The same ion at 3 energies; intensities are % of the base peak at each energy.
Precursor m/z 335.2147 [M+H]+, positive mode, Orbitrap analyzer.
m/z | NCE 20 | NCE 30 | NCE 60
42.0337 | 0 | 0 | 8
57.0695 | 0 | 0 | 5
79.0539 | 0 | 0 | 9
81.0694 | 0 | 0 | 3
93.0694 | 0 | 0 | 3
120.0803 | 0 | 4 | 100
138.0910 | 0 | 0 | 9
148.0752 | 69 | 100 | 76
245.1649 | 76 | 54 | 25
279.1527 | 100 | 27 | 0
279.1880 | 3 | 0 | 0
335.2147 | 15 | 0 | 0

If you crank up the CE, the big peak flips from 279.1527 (C15H23N2OS+) to 120.0803 (C8H10N+).
Fragments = 279.1527 C15H23N2OS+; 245.1649 C15H21N2O+; 148.0752 C9H10NO+; 120.0803 C8H10N+
Formula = C19H30N2OS
Smiles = C1CCCN(C(=O)c2cccc(N(C)C)c2)C1CSC(C)(C)C
